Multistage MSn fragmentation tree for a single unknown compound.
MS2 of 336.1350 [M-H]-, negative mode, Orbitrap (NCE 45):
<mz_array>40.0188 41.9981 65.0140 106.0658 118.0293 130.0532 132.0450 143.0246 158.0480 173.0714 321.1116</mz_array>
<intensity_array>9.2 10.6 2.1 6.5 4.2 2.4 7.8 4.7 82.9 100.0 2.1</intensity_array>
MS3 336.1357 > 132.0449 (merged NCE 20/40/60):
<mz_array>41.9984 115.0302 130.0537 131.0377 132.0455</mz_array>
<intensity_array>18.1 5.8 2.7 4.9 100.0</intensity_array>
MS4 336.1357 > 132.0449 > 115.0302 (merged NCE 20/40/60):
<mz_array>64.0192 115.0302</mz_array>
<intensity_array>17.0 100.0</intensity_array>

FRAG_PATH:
C19H18N3O3- -(C11H12N2O2)-> C8H6NO-
1. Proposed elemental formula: C19H19N3O3
2. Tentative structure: COc1cccc(-c2cc(C(=O)Nc3cc(CO)ccc3C)[nH]n2)c1
